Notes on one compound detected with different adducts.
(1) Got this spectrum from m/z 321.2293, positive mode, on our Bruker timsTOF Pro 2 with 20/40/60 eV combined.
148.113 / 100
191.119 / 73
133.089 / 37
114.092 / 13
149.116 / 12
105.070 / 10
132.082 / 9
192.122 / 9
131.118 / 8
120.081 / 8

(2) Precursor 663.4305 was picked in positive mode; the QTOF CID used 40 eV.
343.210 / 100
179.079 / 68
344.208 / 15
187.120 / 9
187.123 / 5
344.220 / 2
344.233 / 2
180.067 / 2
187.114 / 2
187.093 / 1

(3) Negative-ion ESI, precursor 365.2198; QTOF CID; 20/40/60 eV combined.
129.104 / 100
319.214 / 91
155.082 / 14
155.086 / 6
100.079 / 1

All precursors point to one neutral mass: 320.2220 from 321.2293 as [M+H]+; 320.2206 from 663.4305 as [2M+Na]+; 320.2216 from 365.2198 as [M+HCOO]-.
FORMULA	C17H28N4O2
FRAGMENTS	from the [M+H]+ precursor, 191.119 C11H15N2O+, 148.113 C10H14N+, 133.089 C9H11N+, 114.092 C6H12NO+, 105.070 C8H9+
SMILES	CC(C)C(=O)NCCNC(=O)NC(CN(C)C)c1ccccc1
NAME	N-[2-({[2-(dimethylamino)-1-phenylethyl]carbamoyl}amino)ethyl]-2-methylpropanamide
